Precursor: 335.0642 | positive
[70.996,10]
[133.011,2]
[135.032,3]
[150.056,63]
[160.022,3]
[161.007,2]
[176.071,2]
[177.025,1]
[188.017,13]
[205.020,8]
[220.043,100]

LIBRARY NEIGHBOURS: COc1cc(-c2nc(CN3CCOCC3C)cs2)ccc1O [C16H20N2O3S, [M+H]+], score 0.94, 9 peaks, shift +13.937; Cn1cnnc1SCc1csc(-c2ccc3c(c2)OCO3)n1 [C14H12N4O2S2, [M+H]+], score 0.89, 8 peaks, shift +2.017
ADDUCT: [M+H]+
NEUTRAL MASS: 334.0558
CANDIDATE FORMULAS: C14H11F5N2S (+1.8 ppm), C14H14N4O2S2 (+3.3 ppm), C12H18Cl2F2O4 (+5.7 ppm); 113 CHNOPSFCl formulas within 10 ppm
FORMULA: C14H14N4O2S2
PRECURSOR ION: C14H15N4O2S2+
GROUPS: phenol, methoxy, thioether, benzene ring, thiazole
SMILES: n1c(CSc2nncn2C)csc1-c1ccc(O)c(OC)c1
INSTRUMENT: Bruker timsTOF Pro 2
COLLISION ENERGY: 40 eV
CCS: 171.9
